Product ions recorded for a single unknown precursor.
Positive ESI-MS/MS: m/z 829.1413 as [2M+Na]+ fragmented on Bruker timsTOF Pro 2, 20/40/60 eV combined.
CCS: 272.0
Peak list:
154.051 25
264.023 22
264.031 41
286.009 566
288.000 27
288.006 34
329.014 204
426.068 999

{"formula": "C17H17N5O3S2", "smiles": "Cc1ccc(Nc2nnc(SCC(=O)NC(=O)NCc3ccco3)s2)cc1"}
